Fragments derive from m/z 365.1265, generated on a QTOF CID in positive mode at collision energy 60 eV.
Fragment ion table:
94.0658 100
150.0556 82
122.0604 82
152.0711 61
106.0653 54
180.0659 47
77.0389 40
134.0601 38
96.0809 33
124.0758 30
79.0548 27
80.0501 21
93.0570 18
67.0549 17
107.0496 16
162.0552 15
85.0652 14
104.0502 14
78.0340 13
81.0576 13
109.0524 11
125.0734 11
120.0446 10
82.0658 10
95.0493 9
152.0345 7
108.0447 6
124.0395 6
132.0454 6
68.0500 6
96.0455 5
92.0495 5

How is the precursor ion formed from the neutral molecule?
[M+H]+
Which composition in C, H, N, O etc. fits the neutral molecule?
C18H21ClN2O4
Structure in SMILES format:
CC(CNC(=O)c1coc(C2CCOCC2)n1)Oc1ccc(Cl)cc1
Any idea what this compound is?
N-[2-(4-chlorophenoxy)propyl]-2-(oxan-4-yl)-1,3-oxazole-4-carboxamide
